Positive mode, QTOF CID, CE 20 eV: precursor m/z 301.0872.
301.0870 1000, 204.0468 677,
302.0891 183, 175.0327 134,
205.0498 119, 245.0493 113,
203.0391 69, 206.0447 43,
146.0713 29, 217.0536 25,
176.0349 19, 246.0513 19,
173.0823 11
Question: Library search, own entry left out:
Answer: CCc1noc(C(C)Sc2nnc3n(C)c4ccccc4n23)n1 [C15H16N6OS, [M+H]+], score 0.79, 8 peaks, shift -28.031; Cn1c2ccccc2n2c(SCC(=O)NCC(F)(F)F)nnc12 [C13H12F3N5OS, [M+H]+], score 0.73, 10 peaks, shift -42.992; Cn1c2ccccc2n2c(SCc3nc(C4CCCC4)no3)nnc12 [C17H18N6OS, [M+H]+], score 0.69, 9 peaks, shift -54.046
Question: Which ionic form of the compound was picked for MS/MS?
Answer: [M+H]+
Question: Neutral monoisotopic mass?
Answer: 300.0793
Question: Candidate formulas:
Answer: C9H14F6O4 (+1.0 ppm), C13H12N6OS (+2.0 ppm), C11H15F3O6 (-7.2 ppm), C7H17ClN6O3S (+9.3 ppm); 55 CHNOPSFCl formulas within 10 ppm
Question: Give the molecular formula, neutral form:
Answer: C13H12N6OS
Question: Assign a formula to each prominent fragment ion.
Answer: 203.0391 C9H7N4S+
Question: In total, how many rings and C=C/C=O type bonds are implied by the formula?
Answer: 11
Question: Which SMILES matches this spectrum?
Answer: Cc1noc(CSc2nnc3n(C)c4ccccc4n23)n1
